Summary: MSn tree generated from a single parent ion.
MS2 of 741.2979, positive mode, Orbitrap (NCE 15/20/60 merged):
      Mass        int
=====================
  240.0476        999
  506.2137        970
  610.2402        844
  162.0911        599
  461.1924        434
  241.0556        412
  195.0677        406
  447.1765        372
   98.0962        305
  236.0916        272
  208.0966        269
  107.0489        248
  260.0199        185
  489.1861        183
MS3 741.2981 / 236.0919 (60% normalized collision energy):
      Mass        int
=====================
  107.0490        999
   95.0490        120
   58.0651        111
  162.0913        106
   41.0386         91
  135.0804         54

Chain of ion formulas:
C37H49N4O8S2+, minus C25H35N3O4S2 gives C12H14NO4+
adduct: [M+H]+
formula: C37H48N4O8S2
smiles: CCCCC1(CCCC)CN(c2ccccc2)c2cc(SC)c(OCC(=O)NC(C(=O)NC(CC)C(=O)O)c3ccc(O)cc3)cc2S(=O)(=O)N1
name: Odevixibat
